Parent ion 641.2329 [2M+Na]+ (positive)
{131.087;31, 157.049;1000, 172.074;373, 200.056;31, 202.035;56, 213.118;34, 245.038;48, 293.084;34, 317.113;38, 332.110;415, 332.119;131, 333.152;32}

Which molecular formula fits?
C16H15N5O2
Structure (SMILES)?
C1(O)Cc2ccccc2C1NC(=O)Nc1nc2ccccn2n1
MS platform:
Bruker timsTOF Pro 2
Energy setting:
60 eV
Collision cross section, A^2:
258.4
